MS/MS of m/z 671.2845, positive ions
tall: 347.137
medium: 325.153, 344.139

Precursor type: [2M+Na]+. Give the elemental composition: C19H20N2O3. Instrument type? Bruker timsTOF Pro 2. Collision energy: 40 eV. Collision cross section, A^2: 268.7.
